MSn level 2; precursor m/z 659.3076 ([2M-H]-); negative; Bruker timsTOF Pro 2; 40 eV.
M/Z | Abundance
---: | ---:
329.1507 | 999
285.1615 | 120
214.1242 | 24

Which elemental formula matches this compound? C18H22N2O4
Fragment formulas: 329.1507 C18H21N2O4-; 285.1615 C17H21N2O2-
Structure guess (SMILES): CC(NC(=O)c1ccc(NC(=O)CC2=CCCCC2)cc1)C(=O)O
